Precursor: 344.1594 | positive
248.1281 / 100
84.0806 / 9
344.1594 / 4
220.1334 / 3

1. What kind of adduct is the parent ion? [M+H]+
2. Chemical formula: C18H21N3O4
3. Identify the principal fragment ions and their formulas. 248.1281 C14H18NO3+; 220.1334 C13H18NO2+; 84.0806 C5H10N+
4. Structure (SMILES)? COc1ccccc1OCC(=O)N1CCCC(Oc2ncccn2)C1
5. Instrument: Orbitrap ID-X
6. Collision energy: NCE 15%
